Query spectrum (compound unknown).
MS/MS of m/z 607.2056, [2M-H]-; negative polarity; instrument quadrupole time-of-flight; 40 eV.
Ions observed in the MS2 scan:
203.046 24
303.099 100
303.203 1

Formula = C15H16N2O5
Name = 2,2-dimethyl-3-[(2-methyl-1,3-dioxo-2,3-dihydro-1H-isoindol-5-yl)formamido]propanoic acid
Smiles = C(=O)(NCC(C)(C)C(=O)O)c1ccc2c(c1)C(=O)N(C)C2=O
